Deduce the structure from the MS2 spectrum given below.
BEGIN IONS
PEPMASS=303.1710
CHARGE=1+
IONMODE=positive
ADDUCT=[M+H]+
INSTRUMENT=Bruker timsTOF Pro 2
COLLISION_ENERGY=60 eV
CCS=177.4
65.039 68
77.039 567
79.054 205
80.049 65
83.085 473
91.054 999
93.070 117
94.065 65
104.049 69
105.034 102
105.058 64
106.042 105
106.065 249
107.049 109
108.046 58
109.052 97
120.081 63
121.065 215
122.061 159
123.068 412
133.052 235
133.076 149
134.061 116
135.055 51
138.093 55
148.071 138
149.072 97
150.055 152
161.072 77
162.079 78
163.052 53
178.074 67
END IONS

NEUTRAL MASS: 302.1630
PRECURSOR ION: C17H23N2O3+
FORMULA: C17H22N2O3
RDBE: 8
SMILES: Cc1ccc(OCc2noc(C3CCCCC3)n2)c(OC)c1
